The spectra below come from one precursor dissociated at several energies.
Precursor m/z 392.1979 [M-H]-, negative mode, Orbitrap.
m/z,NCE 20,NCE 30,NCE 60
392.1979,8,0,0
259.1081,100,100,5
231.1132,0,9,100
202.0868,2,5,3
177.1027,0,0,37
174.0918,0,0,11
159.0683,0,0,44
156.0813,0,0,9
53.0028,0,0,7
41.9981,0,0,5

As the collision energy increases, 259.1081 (C14H15N2O3-) gives way to 231.1132 (C13H15N2O2-) as the dominant ion.
Write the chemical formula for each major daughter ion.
259.1081 C14H15N2O3-, 231.1132 C13H15N2O2-, 177.1027 C10H13N2O-, 174.0918 C11H12NO-, 159.0683 C10H9NO-
Anyone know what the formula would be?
C23H27N3O3
Any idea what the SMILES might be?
c1ccc(N2CC(C(=O)Nc3ccc(CC(=O)N(C)C)cc3)CC2=O)c(CC)c1
